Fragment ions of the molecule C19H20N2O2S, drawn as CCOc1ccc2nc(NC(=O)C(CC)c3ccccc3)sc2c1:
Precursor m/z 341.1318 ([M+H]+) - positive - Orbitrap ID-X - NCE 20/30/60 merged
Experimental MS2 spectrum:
m=91.0542 i=0.65 "C7H7+", m=119.0855 i=0.19 "C9H11+", m=166.0198 i=0.03 "C7H6N2OS+", m=167.0276 i=0.38 "C7H7N2OS+", m=195.0586 i=1.00 "C9H11N2OS+", m=341.1312 i=0.38 "C19H21N2O2S+"
